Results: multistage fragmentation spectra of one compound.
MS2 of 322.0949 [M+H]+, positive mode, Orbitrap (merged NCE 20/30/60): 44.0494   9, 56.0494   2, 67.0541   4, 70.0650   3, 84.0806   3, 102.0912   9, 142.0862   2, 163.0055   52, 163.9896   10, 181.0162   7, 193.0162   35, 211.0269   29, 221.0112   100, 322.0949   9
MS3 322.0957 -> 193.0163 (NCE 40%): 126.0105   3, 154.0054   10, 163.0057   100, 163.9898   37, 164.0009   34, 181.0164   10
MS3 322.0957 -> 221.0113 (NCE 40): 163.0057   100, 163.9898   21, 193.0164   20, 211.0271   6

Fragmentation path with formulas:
C15H17ClN3O3+ -(C6H11NO2)-> C9H6ClN2O+
C15H17ClN3O3+ -(C5H11NO)-> C10H6ClN2O2+
Formula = C15H16ClN3O3
Smiles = O=C(Cn1cnc2cc(Cl)ccc2c1=O)NCC1CCCO1
